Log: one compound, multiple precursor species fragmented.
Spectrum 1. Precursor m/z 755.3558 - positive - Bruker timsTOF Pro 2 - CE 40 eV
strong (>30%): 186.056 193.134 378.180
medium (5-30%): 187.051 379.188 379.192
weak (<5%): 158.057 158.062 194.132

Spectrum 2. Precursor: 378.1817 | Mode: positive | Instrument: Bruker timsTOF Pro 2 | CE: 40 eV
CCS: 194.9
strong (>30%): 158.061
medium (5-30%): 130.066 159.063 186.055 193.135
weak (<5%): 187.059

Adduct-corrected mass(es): 377.1743 from 755.3558 as [2M+H]+, 377.1744 from 378.1817 as [M+H]+.
{"formula": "C22H23N3O3", "fragments": "from the [2M+H]+ precursor, 378.180 C22H24N3O3+; 193.134 C11H17N2O+; 186.056 C11H8NO2+", "smiles": "Cc1c(NC(=O)Cc2cc3ccccc3[nH]c2=O)cccc1N1CCOCC1"}
